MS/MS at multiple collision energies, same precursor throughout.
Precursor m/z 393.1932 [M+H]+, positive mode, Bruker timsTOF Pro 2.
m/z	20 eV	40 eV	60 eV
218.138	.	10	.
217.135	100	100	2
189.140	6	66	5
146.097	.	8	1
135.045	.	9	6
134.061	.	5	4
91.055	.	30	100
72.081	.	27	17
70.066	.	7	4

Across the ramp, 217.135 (C13H17N2O+) is the base peak at the low end and 91.055 (C7H7+) at the high end.
Formula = C22H24N4O3
Name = 1-benzyl-3-({[5-(4-methoxyphenyl)-1,2,4-oxadiazol-3-yl]methyl}(methyl)amino)pyrrolidin-2-one
Smiles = C1(N(C)Cc2noc(-c3ccc(OC)cc3)n2)CCN(Cc2ccccc2)C1=O
